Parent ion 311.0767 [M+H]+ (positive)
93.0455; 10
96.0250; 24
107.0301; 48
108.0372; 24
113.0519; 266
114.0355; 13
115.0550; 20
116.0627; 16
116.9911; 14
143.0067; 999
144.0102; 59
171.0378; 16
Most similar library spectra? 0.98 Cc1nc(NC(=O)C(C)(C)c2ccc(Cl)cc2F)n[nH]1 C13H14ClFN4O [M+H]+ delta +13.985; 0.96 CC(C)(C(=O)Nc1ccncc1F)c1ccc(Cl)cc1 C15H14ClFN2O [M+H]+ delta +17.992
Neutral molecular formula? C15H13ClF2N2O
How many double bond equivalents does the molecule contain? 9
Structure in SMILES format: CC(C)(C(=O)Nc1ccncc1F)c1ccc(Cl)cc1F
MS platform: Bruker timsTOF Pro 2
Collision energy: 60 eV
Collision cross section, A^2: 170.6
